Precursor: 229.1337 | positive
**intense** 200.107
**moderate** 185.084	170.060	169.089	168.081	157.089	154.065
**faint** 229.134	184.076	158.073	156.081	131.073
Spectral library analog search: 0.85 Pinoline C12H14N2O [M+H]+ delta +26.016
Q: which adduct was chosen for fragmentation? [M+H]+
Formulas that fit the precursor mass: C6H18ClFN6 (-0.6 ppm), C14H16N2O (+0.7 ppm), C11H17FN2O2 (-4.3 ppm)
Composition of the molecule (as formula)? C14H16N2O
What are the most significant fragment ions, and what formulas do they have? 200.107 C13H14NO+; 185.084 C12H11NO+; 170.060 C11H8NO+; 169.089 C12H11N+; 168.081 C12H10N+; 157.089 C11H11N+; 154.065 C11H8N+; 131.073 C9H9N+
Candidate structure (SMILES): COc1ccc2[nH]cc(C3=CCNCC3)c2c1
Instrument: Orbitrap ID-X
Which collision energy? merged NCE 15/20/60
